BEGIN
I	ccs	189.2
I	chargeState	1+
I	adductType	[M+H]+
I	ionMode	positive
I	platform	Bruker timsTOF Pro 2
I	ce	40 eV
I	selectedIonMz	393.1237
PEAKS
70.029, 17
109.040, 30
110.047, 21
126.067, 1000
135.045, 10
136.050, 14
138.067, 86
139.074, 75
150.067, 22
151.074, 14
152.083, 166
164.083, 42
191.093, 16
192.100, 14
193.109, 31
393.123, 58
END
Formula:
C17H20N4O5S
Identify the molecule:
methyl 3-{[4-(4-methoxypyrimidin-2-yl)piperazin-1-yl]sulfonyl}benzoate
2D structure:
COC(=O)c1cccc(S(=O)(=O)N2CCN(c3nccc(OC)n3)CC2)c1
